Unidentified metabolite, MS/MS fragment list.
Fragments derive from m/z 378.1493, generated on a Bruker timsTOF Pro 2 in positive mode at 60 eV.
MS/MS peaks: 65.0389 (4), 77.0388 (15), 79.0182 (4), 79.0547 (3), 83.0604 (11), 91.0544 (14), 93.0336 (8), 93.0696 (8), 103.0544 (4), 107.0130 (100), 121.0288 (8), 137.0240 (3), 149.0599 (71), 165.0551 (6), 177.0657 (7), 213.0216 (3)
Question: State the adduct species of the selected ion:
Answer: [M+H]+
Question: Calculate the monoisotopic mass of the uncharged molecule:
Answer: 377.1409
Question: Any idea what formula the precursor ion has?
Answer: C18H24N3O4S+
Question: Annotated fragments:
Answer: 149.0599 C9H9O2+; 121.0288 C7H5O2+; 107.0130 C6H3O2+; 93.0696 C7H9+; 93.0336 C6H5O+; 91.0544 C7H7+; 83.0604 C4H7N2+; 77.0388 C6H5+
Question: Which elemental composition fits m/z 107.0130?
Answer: C6H3O2+
Question: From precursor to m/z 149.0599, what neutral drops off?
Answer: C9H15N3O2S
Question: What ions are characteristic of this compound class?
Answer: 77.0388 = phenyl
Question: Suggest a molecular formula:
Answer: C18H23N3O4S
Question: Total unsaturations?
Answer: 9
Question: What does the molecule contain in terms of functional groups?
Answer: sulfonamide; benzene ring; piperidine; imidazole
Question: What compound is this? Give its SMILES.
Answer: Cc1cncn1C1CCN(S(=O)(=O)c2ccc3c(c2)OCCCO3)CC1
